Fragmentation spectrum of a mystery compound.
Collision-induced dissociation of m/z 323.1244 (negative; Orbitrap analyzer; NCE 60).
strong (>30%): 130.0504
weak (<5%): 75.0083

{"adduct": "[M-H]-", "formula": "C15H20N2O6", "smiles": "COc1ccc(OCCNC(=O)N2CCOC(C(=O)O)C2)cc1"}
